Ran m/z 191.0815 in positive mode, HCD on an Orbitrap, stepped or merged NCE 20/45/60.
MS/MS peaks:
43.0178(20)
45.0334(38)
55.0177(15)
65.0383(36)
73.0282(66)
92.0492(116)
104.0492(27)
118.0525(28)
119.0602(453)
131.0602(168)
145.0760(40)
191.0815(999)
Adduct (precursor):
[M+H]+
Formula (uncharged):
C10H10N2O2
Structural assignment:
O=C(O)CCn1cnc2ccccc21
